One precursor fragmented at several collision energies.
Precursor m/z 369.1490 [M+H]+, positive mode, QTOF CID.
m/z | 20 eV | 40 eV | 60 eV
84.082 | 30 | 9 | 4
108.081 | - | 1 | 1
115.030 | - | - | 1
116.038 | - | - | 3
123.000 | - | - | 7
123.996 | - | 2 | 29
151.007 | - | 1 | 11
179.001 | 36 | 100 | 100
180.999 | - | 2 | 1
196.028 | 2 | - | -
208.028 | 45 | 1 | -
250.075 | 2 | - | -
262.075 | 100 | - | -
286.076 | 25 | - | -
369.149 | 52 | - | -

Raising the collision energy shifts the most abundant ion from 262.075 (C13H13ClN3O+) to 179.001 (C8H4ClN2O+).
Give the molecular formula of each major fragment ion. 262.075 C13H13ClN3O+; 208.028 C9H7ClN3O+; 179.001 C8H4ClN2O+; 151.007 C7H4ClN2+; 84.082 C5H10N+. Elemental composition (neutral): C20H21ClN4O. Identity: 1-(5-chloro-1H-indazole-3-carbonyl)-N-(3-methylphenyl)piperidin-4-amine. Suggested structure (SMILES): Cc1cccc(NC2CCN(C(=O)c3n[nH]c4ccc(Cl)cc34)CC2)c1.
